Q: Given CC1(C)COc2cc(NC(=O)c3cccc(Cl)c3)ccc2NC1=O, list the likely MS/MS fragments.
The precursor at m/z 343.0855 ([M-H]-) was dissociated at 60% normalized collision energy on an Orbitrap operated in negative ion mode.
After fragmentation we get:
(287.022,182) C14H8ClN2O3-
(273.042,649) C14H10ClN2O2-
(259.027,210) C13H8ClN2O2-
(175.014,1000) C8H3N2O3-
(161.035,556) C8H5N2O2-
(148.027,268) C7H4N2O2-
(134.024,523) C7H4NO2-
(41.998,183) CNO-
